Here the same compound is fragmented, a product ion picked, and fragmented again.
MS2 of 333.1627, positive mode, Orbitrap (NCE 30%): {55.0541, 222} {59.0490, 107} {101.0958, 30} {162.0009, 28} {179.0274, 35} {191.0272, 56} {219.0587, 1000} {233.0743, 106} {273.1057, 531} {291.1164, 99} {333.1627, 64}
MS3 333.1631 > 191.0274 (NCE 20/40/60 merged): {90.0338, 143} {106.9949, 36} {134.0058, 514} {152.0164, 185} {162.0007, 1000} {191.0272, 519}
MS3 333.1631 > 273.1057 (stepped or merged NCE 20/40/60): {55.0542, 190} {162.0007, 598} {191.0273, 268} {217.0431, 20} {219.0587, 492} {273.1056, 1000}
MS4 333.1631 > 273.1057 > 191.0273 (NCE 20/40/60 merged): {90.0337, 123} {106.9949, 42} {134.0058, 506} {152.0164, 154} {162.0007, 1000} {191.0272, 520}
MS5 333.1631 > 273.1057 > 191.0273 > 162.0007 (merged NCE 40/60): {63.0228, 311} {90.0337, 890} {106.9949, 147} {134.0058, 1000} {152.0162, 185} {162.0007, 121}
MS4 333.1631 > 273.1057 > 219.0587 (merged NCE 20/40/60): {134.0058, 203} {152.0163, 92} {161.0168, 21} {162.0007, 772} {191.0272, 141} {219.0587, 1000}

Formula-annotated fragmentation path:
C18H25N2O2S+ -(C9H18O)-> C9H7N2OS+
C18H25N2O2S+ -(C3H8O)-> C15H17N2OS+ -(C6H10)-> C9H7N2OS+ -(CH3N)-> C8H4NOS+
C18H25N2O2S+ -(C3H8O)-> C15H17N2OS+ -(C4H6)-> C11H11N2OS+
ADDUCT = [M+H]+
FORMULA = C18H24N2O2S
SMILES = CC(C)OCCCn1c(SCC2CC2)nc2ccccc2c1=O
